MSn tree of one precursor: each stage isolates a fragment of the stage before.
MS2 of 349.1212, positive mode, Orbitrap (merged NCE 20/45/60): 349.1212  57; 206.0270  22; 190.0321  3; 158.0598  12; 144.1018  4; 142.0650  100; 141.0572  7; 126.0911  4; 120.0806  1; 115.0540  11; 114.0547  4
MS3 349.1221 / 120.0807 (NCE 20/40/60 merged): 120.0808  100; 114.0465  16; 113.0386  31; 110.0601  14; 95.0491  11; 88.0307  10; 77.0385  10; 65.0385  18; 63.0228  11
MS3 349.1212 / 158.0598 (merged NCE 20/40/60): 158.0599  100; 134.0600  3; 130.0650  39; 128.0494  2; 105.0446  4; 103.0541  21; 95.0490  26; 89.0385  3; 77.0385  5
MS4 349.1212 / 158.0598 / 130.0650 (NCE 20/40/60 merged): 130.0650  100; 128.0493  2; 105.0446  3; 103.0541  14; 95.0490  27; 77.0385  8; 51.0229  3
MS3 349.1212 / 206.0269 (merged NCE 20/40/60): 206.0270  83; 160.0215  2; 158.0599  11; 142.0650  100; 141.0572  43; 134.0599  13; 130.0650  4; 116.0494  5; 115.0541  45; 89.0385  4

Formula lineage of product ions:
C17H21N2O4S+, minus C7H13NO2 gives C10H8NO2S+
adduct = [M+H]+
formula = C17H20N2O4S
smiles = CCC1C(C(=O)O)CCN1S(=O)(=O)c1c(C)ccc2cccnc12
